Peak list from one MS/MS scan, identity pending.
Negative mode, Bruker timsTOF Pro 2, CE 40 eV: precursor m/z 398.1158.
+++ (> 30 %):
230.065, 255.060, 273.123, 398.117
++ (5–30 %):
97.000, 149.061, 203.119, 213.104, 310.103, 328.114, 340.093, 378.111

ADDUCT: [M-H]-
FORMULA: C18H20F3N3O2S
SMILES: C(CCN)(NC(=O)c1ccsc1NC(=O)c1ccc(CC)cc1)C(F)(F)F
